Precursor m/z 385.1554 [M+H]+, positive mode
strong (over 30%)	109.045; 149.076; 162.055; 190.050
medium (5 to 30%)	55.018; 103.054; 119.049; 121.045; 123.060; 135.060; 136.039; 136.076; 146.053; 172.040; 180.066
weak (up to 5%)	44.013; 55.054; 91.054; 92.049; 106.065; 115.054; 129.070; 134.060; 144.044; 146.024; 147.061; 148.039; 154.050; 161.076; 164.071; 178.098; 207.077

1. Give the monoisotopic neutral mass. 384.1485
2. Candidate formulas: C21H21FN2O4 (-1.1 ppm), C11H23Cl2FN10 (+3.4 ppm), C16H25ClN6OS (-4.6 ppm), C17H28F3O2PS (-4.8 ppm); 59 CHNOPSFCl formulas within 5 ppm
3. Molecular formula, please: C21H21FN2O4
4. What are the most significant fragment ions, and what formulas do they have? 190.050 C10H8NO3+, 162.055 C9H8NO2+, 149.076 C10H10F+, 121.045 C8H6F+, 109.045 C7H6F+
5. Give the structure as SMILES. CC1Oc2c(cccc2C(=O)NC2(c3ccc(F)cc3)CCOCC2)NC1=O
6. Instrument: Orbitrap ID-X
7. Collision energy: NCE 60%
